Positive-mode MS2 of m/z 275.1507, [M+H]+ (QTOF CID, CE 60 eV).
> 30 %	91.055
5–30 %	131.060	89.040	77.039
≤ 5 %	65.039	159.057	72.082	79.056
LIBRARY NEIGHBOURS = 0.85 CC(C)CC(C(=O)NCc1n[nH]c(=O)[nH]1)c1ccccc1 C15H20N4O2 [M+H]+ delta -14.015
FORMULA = C14H18N4O2
PRECURSOR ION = C14H19N4O2+
FRAGMENTS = 131.060 C8H7N2+, 91.055 C7H7+, 89.040 C7H5+, 77.039 C6H5+
DIAGNOSTIC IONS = 77.039 = phenyl
SMILES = c1(N(CCC)CC(N)=O)nc(-c2ccc(C)cc2)no1
